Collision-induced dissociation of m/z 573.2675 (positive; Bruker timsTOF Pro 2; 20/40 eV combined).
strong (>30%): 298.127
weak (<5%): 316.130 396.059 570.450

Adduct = [2M+Na]+
Neutral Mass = 275.1382
Formula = C13H17N5O2
Fragments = 298.127 C13H17N5NaO2+
